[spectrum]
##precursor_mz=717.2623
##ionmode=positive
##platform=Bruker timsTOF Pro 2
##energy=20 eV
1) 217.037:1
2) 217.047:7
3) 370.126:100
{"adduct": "[2M+Na]+", "neutral_mass": "347.1369", "formula": "C18H21NO6", "smiles": "CCc1cc(C)c(C(=O)NC(C(=O)O)c2ccc(OC)cc2OC)o1", "name": "2-(2,4-dimethoxyphenyl)-2-[(5-ethyl-3-methylfuran-2-yl)formamido]acetic acid"}
